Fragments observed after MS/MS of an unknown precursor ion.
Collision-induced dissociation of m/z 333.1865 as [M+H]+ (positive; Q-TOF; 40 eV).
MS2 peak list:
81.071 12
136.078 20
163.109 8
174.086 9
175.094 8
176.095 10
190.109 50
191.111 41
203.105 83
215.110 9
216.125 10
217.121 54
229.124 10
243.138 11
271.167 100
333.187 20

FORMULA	C16H24N6S
SMILES	CCSC1CCCCN(c2cc(-n3nc(C)cc3N)ncn2)C1
